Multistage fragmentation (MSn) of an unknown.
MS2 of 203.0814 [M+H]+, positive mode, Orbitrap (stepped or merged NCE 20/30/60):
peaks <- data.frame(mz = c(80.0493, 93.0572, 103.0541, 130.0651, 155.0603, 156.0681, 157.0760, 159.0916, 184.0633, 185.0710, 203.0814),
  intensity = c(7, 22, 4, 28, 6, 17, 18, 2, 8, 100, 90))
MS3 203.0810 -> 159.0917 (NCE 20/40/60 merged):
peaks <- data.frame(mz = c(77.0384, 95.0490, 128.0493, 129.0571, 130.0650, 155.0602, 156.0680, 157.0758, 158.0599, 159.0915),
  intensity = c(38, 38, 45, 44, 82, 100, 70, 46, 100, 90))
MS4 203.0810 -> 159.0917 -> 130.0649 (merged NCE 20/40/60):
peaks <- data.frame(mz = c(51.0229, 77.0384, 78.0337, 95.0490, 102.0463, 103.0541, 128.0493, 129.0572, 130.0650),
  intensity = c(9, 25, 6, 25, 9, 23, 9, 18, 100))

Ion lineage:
C11H11N2O2+ -(CO2)-> C10H11N2+ -(CH3N)-> C9H8N+
1. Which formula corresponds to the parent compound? C11H10N2O2
2. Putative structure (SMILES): O=C(O)c1cccn1Cc1ccncc1
